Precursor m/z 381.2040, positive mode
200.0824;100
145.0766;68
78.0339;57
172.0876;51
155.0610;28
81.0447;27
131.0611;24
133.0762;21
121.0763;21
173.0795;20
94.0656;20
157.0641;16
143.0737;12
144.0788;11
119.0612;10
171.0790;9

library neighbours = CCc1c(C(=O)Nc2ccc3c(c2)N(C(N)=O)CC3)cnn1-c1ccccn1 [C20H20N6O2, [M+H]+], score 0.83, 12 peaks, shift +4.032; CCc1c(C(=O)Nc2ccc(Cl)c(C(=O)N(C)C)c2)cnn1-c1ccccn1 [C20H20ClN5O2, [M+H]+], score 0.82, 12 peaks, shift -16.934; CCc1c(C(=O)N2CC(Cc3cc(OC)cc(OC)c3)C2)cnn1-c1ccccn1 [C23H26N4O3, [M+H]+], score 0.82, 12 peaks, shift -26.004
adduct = [M+H]+
formula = C20H24N6O2
fragments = 200.0824 C11H10N3O+, 172.0876 C10H10N3+, 155.0610 C10H7N2+, 145.0766 C9H9N2+, 133.0762 C8H9N2+, 131.0611 C8H7N2+, 81.0447 C4H5N2+, 78.0339 C5H4N+
smiles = CCc1c(C(=O)NCC2CCCOC2c2cn[nH]c2)cnn1-c1ccccn1
name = rac-5-ethyl-N-{[(2R,3S)-2-(1H-pyrazol-4-yl)oxan-3-yl]methyl}-1-(pyridin-2-yl)-1H-pyrazole-4-carboxamide
instrument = Bruker timsTOF Pro 2
collision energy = 60 eV
ccs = 186.8
